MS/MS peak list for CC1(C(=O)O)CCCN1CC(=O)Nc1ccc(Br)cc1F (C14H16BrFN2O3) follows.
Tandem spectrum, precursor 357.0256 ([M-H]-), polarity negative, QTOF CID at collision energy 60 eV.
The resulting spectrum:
large: 78.919 [Br-]
medium: 187.952 [C6H4BrFN-]
small: 80.050 [C5H6N-]
